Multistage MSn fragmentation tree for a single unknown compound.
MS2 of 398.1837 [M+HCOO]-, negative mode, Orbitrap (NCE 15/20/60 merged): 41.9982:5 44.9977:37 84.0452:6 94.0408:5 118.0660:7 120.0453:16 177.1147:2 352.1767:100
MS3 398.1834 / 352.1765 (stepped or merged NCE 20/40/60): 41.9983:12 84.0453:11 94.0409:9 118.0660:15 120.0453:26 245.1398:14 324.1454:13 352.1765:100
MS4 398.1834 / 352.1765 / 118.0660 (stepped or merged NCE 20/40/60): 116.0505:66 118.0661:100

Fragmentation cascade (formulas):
C20H24N5O4-, minus CH2O2 gives C19H22N5O2-, minus C11H14N4O2 gives C8H8N-
Formula	C19H23N5O2
Smiles	O=C(NC1CCCN(c2cccnn2)C1)C1CCOC1c1cccnc1
